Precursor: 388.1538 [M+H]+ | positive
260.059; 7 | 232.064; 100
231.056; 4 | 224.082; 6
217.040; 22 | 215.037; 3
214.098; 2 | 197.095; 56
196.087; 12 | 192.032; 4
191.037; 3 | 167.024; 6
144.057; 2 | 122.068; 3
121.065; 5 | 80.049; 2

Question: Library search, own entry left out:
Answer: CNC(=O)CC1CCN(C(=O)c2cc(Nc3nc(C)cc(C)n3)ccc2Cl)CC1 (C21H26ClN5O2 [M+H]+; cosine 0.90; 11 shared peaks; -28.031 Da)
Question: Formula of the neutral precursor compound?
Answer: C19H22ClN5O2
Question: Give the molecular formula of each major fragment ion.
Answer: 260.059 C13H11ClN3O+, 232.064 C12H11ClN3+, 224.082 C13H10N3O+, 197.095 C12H11N3+, 196.087 C12H10N3+, 191.037 C10H8ClN2+
Question: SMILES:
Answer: Cc1cc(C)nc(Nc2ccc(Cl)c(C(=O)N(C)C3CCN(C)C3=O)c2)n1
Question: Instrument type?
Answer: Orbitrap ID-X
Question: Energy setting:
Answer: NCE 60
